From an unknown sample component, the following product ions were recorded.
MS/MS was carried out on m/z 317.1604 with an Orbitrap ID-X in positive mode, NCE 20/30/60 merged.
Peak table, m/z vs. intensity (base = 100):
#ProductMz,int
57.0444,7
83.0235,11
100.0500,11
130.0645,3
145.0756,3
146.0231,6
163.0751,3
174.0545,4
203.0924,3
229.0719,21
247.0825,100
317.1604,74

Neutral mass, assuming [M+H]+: 317.1604 - 1.0073 = 316.1531 Da.
Formula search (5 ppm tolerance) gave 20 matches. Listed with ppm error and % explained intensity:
C16H20N4O3 -1.3 ppm, 100%
C8H22ClFN8O2 -2.2 ppm, 80%
C9H20N10OS -3.5 ppm, 95%
C11H23F3N4OS -4.2 ppm, 83%
C13H21FN4O4 -4.9 ppm, 89%
C16H20N4O3 is favoured by the fragmentation data (-1.3 ppm; RDBE 9).
Key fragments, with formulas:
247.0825 C11H11N4O3+, loss of C5H10
229.0719 C11H9N4O2+, loss of C5H12O
203.0924 C10H11N4O+, loss of C6H10O2
174.0545 C10H8NO2+, loss of C6H13N3O
146.0231 C8H4NO2+, loss of C8H17N3O
130.0645 C9H8N+, loss of C7H13N3O3
Conclusion: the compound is C(CC)CCOC(=O)c1ccc(Nc2nc(=O)[nH]nc2C)cc1, formula C16H20N4O3.
